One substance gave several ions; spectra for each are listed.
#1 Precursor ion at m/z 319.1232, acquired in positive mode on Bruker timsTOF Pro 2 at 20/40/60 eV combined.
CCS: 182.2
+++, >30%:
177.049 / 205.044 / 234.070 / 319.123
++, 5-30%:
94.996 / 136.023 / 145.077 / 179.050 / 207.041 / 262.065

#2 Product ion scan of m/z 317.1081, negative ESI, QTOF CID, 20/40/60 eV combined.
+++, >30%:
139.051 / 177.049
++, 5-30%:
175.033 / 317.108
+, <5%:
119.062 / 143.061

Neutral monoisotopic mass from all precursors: 318.1159 from 319.1232 as [M+H]+; 318.1154 from 317.1081 as [M-H]-.
Formula: C15H18N4O2S
Fragments: from the [M-H]- precursor, 177.049 C9H9N2S-, 175.033 C9H7N2S-, 139.051 C6H7N2O2-
Smiles: Cc1nc(C)c2c(C)c(C(=O)NCC(=O)NC3CC3)sc2n1
Name: N-cyclopropyl-2-({2,4,5-trimethylthieno[2,3-d]pyrimidin-6-yl}formamido)acetamide
